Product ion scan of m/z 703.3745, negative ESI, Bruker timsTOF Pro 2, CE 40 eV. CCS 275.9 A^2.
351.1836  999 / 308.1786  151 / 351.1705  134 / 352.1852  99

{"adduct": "[2M-H]-", "formula": "C20H24N4O2", "precursor_ion": "C40H47N8O4-", "fragments": "351.1836 C20H23N4O2-, 308.1786 C19H22N3O-", "smiles": "CC1C(C(=O)N2CCC(c3nc(C(N)=O)c[nH]3)CC2)C1c1ccccc1"}
